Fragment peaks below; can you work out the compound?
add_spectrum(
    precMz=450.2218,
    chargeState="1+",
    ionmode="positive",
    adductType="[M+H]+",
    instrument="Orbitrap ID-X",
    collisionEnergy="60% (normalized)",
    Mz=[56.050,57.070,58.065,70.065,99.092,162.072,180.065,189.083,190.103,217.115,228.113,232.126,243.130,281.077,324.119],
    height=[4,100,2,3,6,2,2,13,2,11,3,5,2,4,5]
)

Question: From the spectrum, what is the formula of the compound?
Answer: C23H32FN3O3S
Question: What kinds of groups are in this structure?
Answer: amide; sulfonamide; benzene ring; aryl fluoride
Question: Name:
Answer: 1-{4-[5-(4-FLUOROPHENYL)-4-METHYL-1,1-DIOXIDO-3-ISOTHIAZOLYL]-1,4-DIAZEPAN-1-YL}-2-PROPYL-1-PENTANONE
Question: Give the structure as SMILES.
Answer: C(C)CC(CCC)C(=O)N1CCCN(C2=NS(=O)(=O)C(c3ccc(F)cc3)=C2C)CC1
